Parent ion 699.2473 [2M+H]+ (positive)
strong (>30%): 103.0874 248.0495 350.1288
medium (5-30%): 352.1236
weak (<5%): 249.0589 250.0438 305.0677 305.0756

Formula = C15H19N5O3S
Smiles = CCNC(=O)CNC(=O)Nc1nnc(Cc2cccc(OC)c2)s1
Name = N-ethyl-2-[({5-[(3-methoxyphenyl)methyl]-1,3,4-thiadiazol-2-yl}carbamoyl)amino]acetamide
Instrument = Bruker timsTOF Pro 2
Collision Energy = stepped 20/40/60 eV
Ccs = 265.5
